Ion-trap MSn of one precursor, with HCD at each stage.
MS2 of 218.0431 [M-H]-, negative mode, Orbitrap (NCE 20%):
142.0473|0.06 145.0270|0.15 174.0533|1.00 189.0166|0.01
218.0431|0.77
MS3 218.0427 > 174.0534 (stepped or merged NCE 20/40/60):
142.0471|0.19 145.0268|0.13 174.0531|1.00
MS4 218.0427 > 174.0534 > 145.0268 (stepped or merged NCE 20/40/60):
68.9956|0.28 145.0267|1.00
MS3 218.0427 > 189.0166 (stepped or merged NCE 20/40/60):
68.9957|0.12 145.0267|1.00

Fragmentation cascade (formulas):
C9H7F3NO2- -(CO2)-> C8H7F3N- -(CH3N)-> C7H4F3-
C9H7F3NO2- -(CH3N)-> C8H4F3O2-
Write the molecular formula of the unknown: C9H8F3NO2
SMILES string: O=C(O)CNc1cccc(C(F)(F)F)c1
